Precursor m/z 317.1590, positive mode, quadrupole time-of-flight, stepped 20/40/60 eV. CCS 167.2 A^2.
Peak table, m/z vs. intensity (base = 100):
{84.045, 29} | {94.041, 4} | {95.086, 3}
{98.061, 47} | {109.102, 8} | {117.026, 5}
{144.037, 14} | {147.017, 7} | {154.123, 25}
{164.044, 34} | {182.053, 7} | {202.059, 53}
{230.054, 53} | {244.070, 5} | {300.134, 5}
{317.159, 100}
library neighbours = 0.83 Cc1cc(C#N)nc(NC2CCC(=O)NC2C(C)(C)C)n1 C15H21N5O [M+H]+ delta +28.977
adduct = [M+H]+
formula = C14H19F3N4O
groups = lactam, pyrimidine, trifluoromethyl
smiles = CC(C)(C)C1NC(=O)CCC1Nc1nccc(C(F)(F)F)n1
